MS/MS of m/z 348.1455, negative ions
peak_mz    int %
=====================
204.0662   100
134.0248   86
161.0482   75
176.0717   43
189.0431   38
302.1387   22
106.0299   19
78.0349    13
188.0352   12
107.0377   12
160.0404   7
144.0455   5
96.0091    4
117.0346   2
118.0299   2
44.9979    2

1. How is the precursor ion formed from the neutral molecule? [M+HCOO]-
2. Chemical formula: C17H21NO4
3. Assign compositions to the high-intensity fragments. 204.0662 C11H10NO3-, 161.0482 C9H7NO2-, 134.0248 C7H4NO2-
4. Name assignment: N-(4-methoxyphenyl)-2-oxo-1-oxaspiro[4.5]decane-4-carboxamide
5. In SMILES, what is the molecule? C1CCCCC12OC(=O)CC2C(=O)Nc1ccc(OC)cc1
6. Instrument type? Orbitrap ID-X, MSn scans merged into one pseudo-MS2
7. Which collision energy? merged NCE 15/20/40/60
